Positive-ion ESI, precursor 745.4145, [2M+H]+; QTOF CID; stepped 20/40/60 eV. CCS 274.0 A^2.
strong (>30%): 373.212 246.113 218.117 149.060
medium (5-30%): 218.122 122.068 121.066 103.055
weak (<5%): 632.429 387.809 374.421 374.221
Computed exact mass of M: 372.2049. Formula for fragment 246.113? C14H16NO3+. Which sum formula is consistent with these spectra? C21H28N2O4. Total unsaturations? 9. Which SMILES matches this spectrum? CCOc1ccccc1C(=O)N1CCCC1C(=O)N1CCOC2(CCC2)C1. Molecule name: 8-[1-(2-ethoxybenzoyl)pyrrolidine-2-carbonyl]-5-oxa-8-azaspiro[3.5]nonane.
